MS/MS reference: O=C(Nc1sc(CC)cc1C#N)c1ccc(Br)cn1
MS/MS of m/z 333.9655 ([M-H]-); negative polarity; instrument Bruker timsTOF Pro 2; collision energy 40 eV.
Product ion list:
150.0252 : 1.000 = C7H6N2S-
78.9178 : 0.638 = Br-
135.0020 : 0.419 = C6H3N2S-
333.9663 : 0.294 = C13H9BrN3OS-
318.9422 : 0.201 = C12H6BrN3OS-
117.0453 : 0.170
116.0364 : 0.053
149.0168 : 0.038 = C7H5N2S-
102.0221 : 0.037 = C6H2N2-
CCS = 181.3
